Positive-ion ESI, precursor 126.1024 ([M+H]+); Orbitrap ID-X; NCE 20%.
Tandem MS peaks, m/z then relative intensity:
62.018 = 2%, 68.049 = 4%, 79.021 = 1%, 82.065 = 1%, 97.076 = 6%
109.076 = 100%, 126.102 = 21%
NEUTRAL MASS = 125.0953
PRECURSOR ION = C6H12N3+
FRAGMENTS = 109.076 C6H9N2+; 97.076 C5H9N2+
NEUTRAL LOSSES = H3N (ammonia) to 109.076
FORMULA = C6H11N3
RDBE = 3
CLASS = Amines
NP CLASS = Alkaloids > Histidine alkaloids
GROUPS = primary amine; imidazole
SMILES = NCCc1cn(C)cn1
NAME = 1-Methylhistamine
MAIN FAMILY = Hominidae
